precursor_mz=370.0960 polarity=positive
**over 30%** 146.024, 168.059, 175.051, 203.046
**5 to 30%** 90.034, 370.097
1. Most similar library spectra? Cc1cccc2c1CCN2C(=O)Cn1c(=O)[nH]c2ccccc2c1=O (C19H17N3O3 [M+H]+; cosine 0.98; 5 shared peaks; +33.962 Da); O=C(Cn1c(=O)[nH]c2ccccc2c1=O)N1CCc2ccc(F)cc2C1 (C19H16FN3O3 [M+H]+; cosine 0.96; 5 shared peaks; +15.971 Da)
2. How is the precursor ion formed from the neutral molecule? [M+H]+
3. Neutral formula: C19H16ClN3O3
4. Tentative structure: O=C(Cn1c(=O)[nH]c2ccccc2c1=O)N1CCc2c(Cl)cccc2C1
5. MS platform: Bruker timsTOF Pro 2
6. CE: 20/40/60 eV combined
7. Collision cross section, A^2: 183.7
